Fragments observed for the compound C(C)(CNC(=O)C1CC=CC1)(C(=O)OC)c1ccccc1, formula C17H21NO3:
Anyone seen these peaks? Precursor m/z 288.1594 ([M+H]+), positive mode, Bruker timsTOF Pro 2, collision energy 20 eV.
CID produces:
{"mass": [288.160,256.134,228.139,194.119,134.097,121.066,95.050],
 "relInt": [5,26,100,12,53,2,3]}
Ion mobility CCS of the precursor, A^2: 163.5
